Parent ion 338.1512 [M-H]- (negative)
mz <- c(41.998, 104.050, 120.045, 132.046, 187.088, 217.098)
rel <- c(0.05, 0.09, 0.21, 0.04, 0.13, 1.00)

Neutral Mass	339.1583
Formula	C19H21N3O3
Smiles	O=C(NC(Cc1cccnc1)C(=O)NC1CCOC1)c1ccccc1
Instrument	Orbitrap ID-X
Collision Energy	NCE 30%
